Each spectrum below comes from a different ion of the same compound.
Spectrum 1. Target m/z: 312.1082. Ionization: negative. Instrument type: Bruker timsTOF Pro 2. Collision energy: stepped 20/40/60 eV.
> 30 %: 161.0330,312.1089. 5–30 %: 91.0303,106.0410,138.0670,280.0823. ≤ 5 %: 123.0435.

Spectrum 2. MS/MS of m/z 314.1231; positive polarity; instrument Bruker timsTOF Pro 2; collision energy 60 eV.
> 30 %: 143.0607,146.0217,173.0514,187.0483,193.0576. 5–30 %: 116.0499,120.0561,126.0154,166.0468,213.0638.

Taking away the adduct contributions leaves 313.1155 from 312.1082 as [M-H]-, 313.1158 from 314.1231 as [M+H]+.
FORMULA	C13H14F3N5O
FRAGMENTS	from the [M+H]+ precursor, 193.0576 C10H7F2N2+, 187.0483 C8H6F3N2+, 146.0217 C6H3F3N+, 143.0607 C9H7N2+, 120.0561 C6H6N3+
SMILES	C1C(OC)CN(c2cccc(C(F)(F)F)n2)C1c1ncn[nH]1
